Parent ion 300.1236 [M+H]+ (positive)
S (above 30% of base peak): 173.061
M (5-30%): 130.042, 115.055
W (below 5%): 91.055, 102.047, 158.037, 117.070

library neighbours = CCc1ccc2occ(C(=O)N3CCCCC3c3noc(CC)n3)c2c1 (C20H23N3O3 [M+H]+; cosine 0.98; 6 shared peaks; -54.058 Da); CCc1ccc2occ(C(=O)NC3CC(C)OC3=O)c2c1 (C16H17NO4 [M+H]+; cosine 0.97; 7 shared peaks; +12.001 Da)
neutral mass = 299.1158
formula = C17H17NO4
smiles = c1oc2ccc(CC)cc2c1C(=O)NC(CC#C)C(=O)OC
instrument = Bruker timsTOF Pro 2
collision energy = 20/40/60 eV combined
ccs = 166.4
